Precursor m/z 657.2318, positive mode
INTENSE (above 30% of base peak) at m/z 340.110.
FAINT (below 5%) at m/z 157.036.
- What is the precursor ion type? [2M+Na]+
- Assigned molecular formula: C16H19N3O2S
- Annotated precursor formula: C32H38N6NaO4S2+
- Which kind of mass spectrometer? Bruker timsTOF Pro 2
- Energy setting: 40 eV
- Collision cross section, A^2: 243.4
